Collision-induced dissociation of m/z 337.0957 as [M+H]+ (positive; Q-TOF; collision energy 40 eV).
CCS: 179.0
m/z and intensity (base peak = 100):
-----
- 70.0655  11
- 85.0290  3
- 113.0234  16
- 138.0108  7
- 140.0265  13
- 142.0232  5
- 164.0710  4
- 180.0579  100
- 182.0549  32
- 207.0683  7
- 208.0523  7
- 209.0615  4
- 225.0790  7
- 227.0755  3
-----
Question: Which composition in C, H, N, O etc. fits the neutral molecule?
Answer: C16H17ClN2O4
Question: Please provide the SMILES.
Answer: O=C(O)C1CC1C(=O)NC1CCCN(c2ccccc2Cl)C1=O
